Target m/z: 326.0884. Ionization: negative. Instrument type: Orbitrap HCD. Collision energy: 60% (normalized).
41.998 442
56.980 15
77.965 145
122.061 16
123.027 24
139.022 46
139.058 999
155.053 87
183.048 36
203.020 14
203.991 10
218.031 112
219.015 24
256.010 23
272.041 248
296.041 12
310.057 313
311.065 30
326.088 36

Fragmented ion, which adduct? [M-H]-
Anyone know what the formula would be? C15H21NO3S2
Elemental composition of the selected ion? C15H20NO3S2-
Fragment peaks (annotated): 310.057 C14H16NO3S2-, 139.058 C8H11S-, 41.998 CNO-
Proposed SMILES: CC(C)(C)c1ccc(S(=O)(=O)NC(=O)C2CC=CCC2)s1
